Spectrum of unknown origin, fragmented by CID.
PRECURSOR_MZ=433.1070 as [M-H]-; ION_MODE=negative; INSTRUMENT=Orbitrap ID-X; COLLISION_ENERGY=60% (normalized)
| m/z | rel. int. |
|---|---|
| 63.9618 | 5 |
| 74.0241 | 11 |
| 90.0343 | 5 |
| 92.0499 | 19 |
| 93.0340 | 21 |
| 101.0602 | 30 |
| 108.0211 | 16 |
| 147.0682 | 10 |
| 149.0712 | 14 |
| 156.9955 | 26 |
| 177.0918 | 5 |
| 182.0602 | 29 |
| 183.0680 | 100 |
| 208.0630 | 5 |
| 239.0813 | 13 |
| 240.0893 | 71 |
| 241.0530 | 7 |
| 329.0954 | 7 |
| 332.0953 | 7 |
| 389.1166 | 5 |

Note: [M-H]- assumed; M = 433.1070 + 1.0073 = 434.1143 Da.
Taking C20H22N2O7S from the 142 candidates at 5 ppm (-1.1 ppm error, RDBE 11).
Fragment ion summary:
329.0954 C17H17N2O3S-, loss of C3H4O4
156.9955 C6H5O3S-, loss of C14H16N2O4
149.0712 C8H9N2O-, loss of C12H12O6S
101.0602 C5H9O2-, loss of C15H12N2O5S
93.0340 C6H5O-, loss of C14H16N2O6S
92.0499 C6H6N-, loss of C14H15NO7S
74.0241 C2H4NO2-, loss of C18H17NO5S; glycinate
Fragment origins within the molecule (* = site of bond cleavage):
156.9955 *Oc1ccc(S(*)(=O)=O)cc1
149.0712 *CNC(=O)c1ccccc1N*
101.0602 *OC(=O)C(C)(C)C
93.0340 *Oc1ccc(*)cc1
Compound: Sivelestat. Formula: C20H22N2O7S. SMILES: CC(C)(C)C(=O)Oc1ccc(S(=O)(=O)Nc2ccccc2C(=O)NCC(=O)O)cc1.
Which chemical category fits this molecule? Benzoic acids and derivatives
